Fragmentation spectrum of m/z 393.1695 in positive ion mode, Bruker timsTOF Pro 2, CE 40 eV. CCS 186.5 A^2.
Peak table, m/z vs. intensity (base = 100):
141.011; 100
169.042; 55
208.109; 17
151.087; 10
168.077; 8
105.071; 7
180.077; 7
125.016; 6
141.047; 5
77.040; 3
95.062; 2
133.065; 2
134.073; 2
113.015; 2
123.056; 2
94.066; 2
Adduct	[M+H]+
Neutral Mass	392.1615
Formula	C19H25ClN4O3
Fragments	208.109 C10H14N3O2+; 169.042 C9H10ClO+; 168.077 C7H10N3O2+; 141.011 C7H6ClO+; 105.071 C8H9+
Smiles	N1(c2cc(=O)n(C)c(=O)n2C)CCC(NCc2cccc(Cl)c2OCC)C1
